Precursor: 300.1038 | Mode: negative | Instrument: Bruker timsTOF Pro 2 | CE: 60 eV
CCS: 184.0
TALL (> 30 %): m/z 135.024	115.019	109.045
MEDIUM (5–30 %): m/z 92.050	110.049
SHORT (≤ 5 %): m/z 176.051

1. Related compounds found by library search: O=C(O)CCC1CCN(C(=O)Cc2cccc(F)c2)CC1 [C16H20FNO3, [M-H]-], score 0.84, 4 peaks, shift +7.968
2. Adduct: [M-H]-
3. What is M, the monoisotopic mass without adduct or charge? 301.1114
4. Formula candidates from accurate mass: C9H20FN3O5S (+1.0 ppm), C17H16FNO3 (-1.1 ppm), C8H18F2N5O3P (-1.5 ppm), C14H17F2NO4 (-4.9 ppm), C14H20ClNO4 (+9.9 ppm); 41 CHNOPSFCl formulas within 10 ppm
5. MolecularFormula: C17H16FNO3
6. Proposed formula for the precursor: C17H15FNO3-
7. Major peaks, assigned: 115.019 C8H3O-, 109.045 C7H6F-, 92.050 C6H6N-
8. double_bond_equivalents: 10
9. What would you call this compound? 3-{4-[2-(3-fluorophenyl)acetamido]phenyl}propanoic acid
10. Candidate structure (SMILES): O=C(O)CCc1ccc(NC(=O)Cc2cccc(F)c2)cc1
